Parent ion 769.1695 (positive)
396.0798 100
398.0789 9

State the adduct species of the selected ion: [2M+Na]+. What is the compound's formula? C18H16FN3O3S. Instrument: Bruker timsTOF Pro 2. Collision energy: stepped 20/40/60 eV. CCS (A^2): 280.9.
